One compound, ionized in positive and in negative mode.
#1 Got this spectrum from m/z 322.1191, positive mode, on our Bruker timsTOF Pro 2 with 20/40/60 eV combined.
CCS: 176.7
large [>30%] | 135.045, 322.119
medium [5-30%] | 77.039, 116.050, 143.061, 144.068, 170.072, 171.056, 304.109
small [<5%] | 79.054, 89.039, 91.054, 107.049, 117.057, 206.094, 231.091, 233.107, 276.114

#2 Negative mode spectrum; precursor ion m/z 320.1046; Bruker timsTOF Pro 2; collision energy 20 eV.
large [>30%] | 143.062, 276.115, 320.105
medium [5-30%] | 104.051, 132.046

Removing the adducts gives 321.1118 from 322.1191 as [M+H]+; 321.1119 from 320.1046 as [M-H]-.
Formula:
C18H15N3O3
Annotate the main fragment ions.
from the [M-H]- precursor, 276.115 C17H14N3O-; 143.062 C9H7N2-; 132.046 C8H6NO-; 104.051 C7H6N-
Molecular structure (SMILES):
O=C(O)c1cccc(CNC(=O)c2cccc(-n3ccnc3)c2)c1
